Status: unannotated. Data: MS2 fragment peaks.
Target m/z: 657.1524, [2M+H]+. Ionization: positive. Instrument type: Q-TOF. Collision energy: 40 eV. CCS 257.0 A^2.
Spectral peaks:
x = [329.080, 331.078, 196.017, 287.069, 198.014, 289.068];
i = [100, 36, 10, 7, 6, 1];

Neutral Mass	328.0727
Formula	C16H13ClN4O2
Rdbe	12
Groups	amide, benzene ring, pyrazole, aryl chloride
Smiles	c1cc2c[nH]nc2cc1NC(=O)c1cc(NC(C)=O)ccc1Cl
